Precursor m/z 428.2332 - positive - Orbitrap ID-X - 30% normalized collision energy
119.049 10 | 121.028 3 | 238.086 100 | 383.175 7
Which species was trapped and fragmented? [M+H]+
Possible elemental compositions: C27H29N3O2 (-0.1 ppm), C20H34F4NO2P (-0.9 ppm), C24H30FN3O3 (-2.8 ppm), C15H32F2N7O3P (-3.1 ppm), C11H29F4N9O4 (-4.5 ppm); 45 CHNOPSFCl formulas within 5 ppm
Neutral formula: C27H29N3O2
Peak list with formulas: 383.175 C25H23N2O2+; 238.086 C15H12NO2+; 119.049 C8H7O+
Is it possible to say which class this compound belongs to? Benzene and substituted derivatives / Anilides
Annotation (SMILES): O=C(Nc1ccc(C(=O)N2CCCC(N(C)C)c3ccccc32)cc1)c1ccccc1C
Compound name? Mozavaptan
